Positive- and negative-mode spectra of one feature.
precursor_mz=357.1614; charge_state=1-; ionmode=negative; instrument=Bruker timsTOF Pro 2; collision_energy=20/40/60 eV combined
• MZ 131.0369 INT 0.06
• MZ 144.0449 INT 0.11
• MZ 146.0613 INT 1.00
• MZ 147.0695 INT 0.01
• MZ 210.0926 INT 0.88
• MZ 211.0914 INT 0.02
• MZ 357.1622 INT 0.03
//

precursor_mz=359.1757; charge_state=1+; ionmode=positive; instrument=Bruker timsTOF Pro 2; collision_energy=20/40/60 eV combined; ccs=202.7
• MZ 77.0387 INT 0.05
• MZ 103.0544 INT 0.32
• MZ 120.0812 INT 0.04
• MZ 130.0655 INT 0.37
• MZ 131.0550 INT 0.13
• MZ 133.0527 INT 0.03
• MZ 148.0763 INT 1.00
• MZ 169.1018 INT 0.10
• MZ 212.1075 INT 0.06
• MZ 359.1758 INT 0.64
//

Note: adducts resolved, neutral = 358.1687 from 357.1614 as [M-H]-, 358.1684 from 359.1757 as [M+H]+.
Which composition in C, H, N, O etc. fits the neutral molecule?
C23H22N2O2
Can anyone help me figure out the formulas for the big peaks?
from the [M-H]- precursor, 210.0926 C14H12NO-; 146.0613 C9H8NO-; 144.0449 C9H6NO-; 131.0369 C8H5NO-
Top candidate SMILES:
Cc1cccc(-c2cccc(C(=O)NC3CCCc4[nH]c(=O)ccc43)c2)c1
